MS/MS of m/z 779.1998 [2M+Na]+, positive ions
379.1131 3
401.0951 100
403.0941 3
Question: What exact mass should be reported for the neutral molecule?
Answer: 378.1050
Question: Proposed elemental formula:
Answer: C18H19FN2O4S
Question: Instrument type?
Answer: Bruker timsTOF Pro 2
Question: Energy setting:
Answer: 20/40/60 eV combined
Question: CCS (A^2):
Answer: 270.9
